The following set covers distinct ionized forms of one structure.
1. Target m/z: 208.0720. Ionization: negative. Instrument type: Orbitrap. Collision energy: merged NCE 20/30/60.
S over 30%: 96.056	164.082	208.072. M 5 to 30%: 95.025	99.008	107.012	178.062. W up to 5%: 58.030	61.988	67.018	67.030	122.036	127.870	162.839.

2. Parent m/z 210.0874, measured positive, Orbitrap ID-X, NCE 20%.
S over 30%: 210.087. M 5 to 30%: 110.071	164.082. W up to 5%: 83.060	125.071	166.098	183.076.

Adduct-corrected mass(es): 209.0793 from 208.0720 as [M-H]-, 209.0801 from 210.0874 as [M+H]+.
Question: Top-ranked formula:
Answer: C9H11N3O3
Question: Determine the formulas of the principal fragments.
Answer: from the [M+H]+ precursor, 164.082 C8H10N3O+; 110.071 C5H8N3+
Question: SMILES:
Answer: Cn1cc(N2CC(C(=O)O)CC2=O)cn1
